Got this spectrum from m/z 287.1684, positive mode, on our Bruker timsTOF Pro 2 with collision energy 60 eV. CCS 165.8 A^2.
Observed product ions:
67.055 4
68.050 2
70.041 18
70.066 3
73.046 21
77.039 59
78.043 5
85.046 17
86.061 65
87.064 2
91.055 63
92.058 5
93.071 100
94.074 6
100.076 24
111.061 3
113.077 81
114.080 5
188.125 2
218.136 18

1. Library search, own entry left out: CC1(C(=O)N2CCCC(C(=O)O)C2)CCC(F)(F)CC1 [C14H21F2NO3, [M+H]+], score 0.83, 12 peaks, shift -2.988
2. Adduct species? [M+H]+
3. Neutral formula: C13H20F2N4O
4. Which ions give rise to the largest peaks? 113.077 C7H10F+, 100.076 C5H10NO+, 86.061 C4H8NO+, 73.046 C4H6F+, 70.041 C2H4N3+
5. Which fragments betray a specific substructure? 100.076 = methylene-morpholinium
6. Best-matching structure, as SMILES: FC1(F)CCC(CN2CCOCC2c2nc[nH]n2)CC1
